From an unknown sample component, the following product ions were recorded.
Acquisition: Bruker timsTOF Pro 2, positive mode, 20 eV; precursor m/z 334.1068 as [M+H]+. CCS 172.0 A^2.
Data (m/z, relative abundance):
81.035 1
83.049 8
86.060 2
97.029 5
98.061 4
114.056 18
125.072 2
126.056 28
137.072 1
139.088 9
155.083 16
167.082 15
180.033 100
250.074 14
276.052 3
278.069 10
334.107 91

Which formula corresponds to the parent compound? C15H16ClN5O2. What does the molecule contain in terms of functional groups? nitrile, pyridine, aryl chloride. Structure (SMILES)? Cc1noc(C2OCCC2CNc2nc(C)c(C#N)cc2Cl)n1.
